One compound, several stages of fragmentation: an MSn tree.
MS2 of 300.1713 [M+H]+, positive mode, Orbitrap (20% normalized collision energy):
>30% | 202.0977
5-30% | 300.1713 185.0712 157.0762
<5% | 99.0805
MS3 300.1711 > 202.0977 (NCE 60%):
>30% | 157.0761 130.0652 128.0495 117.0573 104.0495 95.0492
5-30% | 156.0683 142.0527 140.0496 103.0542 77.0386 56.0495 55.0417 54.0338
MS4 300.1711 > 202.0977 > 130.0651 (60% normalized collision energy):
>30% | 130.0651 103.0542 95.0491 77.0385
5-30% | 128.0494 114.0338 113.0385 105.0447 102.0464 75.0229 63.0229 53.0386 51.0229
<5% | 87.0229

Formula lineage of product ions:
C17H22N3O2+ -(C6H10O)-> C11H12N3O+
1. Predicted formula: C17H21N3O2
2. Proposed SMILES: CC1(NC(=O)Cc2cnn(-c3ccccc3)c2)CCOCC1
